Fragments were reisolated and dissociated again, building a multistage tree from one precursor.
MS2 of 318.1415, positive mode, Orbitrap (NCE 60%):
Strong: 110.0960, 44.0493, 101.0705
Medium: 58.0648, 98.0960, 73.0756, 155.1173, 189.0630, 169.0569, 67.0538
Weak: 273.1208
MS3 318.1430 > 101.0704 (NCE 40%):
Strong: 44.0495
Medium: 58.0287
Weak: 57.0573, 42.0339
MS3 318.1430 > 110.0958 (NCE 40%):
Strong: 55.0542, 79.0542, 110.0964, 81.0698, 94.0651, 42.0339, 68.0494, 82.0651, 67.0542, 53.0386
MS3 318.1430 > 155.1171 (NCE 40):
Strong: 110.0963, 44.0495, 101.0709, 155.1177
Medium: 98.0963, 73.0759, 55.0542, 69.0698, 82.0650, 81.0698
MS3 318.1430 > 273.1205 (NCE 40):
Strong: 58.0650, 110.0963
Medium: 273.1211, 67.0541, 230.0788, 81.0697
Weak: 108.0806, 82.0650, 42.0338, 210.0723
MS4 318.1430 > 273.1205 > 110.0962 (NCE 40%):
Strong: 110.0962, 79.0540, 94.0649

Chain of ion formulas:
C14H19F3N3O2+ -(C10H10F3NO)-> C4H9N2O+
C14H19F3N3O2+ -(C7H7F3N2O2)-> C7H12N+
C14H19F3N3O2+ -(C6H4F3NO)-> C8H15N2O+
C14H19F3N3O2+ -(CH3NO)-> C13H16F3N2O+ -(C6H4F3NO)-> C7H12N+
Adduct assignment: [M+H]+
Formula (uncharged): C14H18F3N3O2
Top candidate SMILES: FC(F)(F)c1cccnc1OCC1CCCN(CC(N)=O)C1
